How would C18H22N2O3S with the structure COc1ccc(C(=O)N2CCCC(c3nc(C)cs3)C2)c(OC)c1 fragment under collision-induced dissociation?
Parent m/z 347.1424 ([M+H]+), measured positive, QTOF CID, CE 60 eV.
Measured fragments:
165.055 (100%) 150.032 (24%) 135.045 (18%) 122.037 (66%) 109.066 (8%) 107.050 (9%) 107.013 (20%) 94.041 (6%) 92.026 (12%) 79.054 (4%) 79.018 (7%) 77.039 (29%)
CCS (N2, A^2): 178.2
